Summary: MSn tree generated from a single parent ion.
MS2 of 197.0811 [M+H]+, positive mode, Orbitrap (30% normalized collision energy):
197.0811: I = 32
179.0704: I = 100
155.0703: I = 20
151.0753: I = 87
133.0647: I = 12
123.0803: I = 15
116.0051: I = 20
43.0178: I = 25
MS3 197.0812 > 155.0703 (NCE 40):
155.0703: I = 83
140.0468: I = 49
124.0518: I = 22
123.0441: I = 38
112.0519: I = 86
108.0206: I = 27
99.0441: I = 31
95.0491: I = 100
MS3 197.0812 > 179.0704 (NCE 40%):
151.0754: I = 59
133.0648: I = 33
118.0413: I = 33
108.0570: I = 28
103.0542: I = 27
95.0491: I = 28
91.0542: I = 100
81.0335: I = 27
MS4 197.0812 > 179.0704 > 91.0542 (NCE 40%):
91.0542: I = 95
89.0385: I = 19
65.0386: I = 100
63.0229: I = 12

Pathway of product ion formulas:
C10H13O4+ -(C2H2O)-> C8H11O3+
C10H13O4+ -(H2O)-> C10H11O3+ -(C3H4O3)-> C7H7+
Formula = C10H12O4
Class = Organooxygen compounds / Carbonyl compounds
Name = Xanthoxylin
Smiles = Oc1cc(OC)cc(OC)c1C(C)=O
Reported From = Croton nepetifolius, Sebastiania schottiana, Zanthoxylum piasezkii, among others
